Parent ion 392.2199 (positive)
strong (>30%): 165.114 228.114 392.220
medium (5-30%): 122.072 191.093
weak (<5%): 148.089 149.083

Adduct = [M+H]+
Candidate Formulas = C21H25N7O (+1.4 ppm), C13H29F4N7S (-3.8 ppm), C19H35Cl2N3O (-7.9 ppm), C11H28F3N9OS (+9.4 ppm); 57 CHNOPSFCl formulas within 10 ppm
Formula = C21H25N7O
Smiles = CCc1c(NC(=O)N2CCN(c3cnccn3)CC2)cnn1-c1cccc(C)c1
Instrument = Bruker timsTOF Pro 2
Collision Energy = 20 eV
Ccs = 205.8
